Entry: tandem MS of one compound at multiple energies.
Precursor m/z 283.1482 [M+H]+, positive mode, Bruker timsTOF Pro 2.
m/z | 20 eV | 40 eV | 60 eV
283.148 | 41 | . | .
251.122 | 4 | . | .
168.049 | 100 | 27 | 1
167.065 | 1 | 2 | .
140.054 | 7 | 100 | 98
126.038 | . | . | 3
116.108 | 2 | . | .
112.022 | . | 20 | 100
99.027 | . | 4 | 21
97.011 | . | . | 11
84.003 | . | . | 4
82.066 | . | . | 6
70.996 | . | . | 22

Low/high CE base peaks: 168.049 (C8H10NOS+) / 112.022 (C5H6NS+).
1. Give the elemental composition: C14H22N2O2S
2. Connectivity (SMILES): COCC1CCC1NC(=O)CCCc1csc(C)n1
